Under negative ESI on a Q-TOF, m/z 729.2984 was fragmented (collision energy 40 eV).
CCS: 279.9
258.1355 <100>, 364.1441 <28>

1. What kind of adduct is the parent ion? [2M-H]-
2. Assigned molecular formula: C16H23N5O3S
